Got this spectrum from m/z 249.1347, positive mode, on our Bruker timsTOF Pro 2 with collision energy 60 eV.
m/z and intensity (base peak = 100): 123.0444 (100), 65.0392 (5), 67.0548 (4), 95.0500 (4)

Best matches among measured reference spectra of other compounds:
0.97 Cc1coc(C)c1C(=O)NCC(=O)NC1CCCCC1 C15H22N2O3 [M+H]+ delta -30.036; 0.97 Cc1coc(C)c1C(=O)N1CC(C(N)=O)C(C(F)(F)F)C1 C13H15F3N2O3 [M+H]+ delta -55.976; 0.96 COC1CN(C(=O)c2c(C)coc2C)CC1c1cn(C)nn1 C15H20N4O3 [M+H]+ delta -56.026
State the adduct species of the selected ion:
[M+H]+
What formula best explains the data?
C12H16N4O2
Which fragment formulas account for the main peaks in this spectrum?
123.0444 C7H7O2+, 95.0500 C6H7O+, 67.0548 C5H7+, 65.0392 C5H5+
Which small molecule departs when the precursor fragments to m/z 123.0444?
C5H10N4
Identify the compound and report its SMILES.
CCn1ncnc1CNC(=O)c1c(C)coc1C
